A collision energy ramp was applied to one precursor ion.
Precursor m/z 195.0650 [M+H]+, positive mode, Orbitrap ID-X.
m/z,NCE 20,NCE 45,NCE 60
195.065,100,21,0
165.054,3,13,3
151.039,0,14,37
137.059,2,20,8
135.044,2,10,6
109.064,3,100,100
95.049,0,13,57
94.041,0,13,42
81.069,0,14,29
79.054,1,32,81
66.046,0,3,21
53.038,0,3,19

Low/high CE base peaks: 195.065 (C10H11O4+) / 109.064 (C7H9O+).
MS2 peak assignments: 165.054 C9H9O3+, 151.039 C8H7O3+, 137.059 C8H9O2+, 109.064 C7H9O+, 95.049 C6H7O+, 94.041 C6H6O+, 79.054 C6H7+. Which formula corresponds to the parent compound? C10H10O4. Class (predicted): Organoheterocyclic compounds / Isocoumarans. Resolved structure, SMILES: COc1cc2c(c(OC)c1)C(=O)OC2. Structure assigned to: 5,7-Dimethoxyphthalide.
